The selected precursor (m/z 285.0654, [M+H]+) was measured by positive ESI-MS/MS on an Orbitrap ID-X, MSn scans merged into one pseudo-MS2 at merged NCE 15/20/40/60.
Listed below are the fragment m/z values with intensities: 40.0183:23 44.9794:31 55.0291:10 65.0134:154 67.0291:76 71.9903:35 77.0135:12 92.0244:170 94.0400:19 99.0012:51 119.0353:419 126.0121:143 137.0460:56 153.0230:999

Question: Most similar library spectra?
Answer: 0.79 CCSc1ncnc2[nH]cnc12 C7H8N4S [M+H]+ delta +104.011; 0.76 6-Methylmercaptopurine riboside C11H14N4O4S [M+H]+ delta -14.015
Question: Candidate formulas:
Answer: C15H12ClF3 (+0.6 ppm), C10H12N4O4S (+0.7 ppm), C8H14FN2O6P (+2.7 ppm), C11H13F4O2P (-2.8 ppm), C7H13FN4O5S (-3.3 ppm); 23 CHNOPSFCl formulas within 5 ppm
Question: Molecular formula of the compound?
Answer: C10H12N4O4S
Question: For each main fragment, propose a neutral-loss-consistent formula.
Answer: 153.0230 C5H5N4S+
Question: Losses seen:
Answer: C5H8O4 (an anhydropentose) to 153.0230
Question: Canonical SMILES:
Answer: c1nc2c(=S)nc[nH]c2n1C1OC(CO)C(O)C1O
